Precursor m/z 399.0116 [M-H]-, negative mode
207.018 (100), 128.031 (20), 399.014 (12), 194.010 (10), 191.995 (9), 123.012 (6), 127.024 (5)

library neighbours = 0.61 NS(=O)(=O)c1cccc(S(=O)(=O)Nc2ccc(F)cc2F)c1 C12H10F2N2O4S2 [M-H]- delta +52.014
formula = C16H14F2N2O2S3
precursor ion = C16H13F2N2O2S3-
groups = aniline nitrogen, sulfonamide, benzene ring, thiophene, thiazole, aryl fluoride
smiles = CCc1nc(-c2cc(S(=O)(=O)Nc3ccc(F)cc3F)c(C)s2)cs1
instrument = Orbitrap ID-X
collision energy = 45% (normalized)
